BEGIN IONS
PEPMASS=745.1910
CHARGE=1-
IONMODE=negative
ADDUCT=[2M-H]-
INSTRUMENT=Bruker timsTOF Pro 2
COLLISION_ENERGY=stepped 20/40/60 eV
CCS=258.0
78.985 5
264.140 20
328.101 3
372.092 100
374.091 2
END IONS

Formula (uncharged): C19H19NO5S. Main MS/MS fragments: 372.092 C19H18NO5S-; 78.985 CH3O2S-. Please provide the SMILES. CS(=O)(=O)Cc1cccc(C(=O)N2Cc3ccccc3CC2C(=O)O)c1.
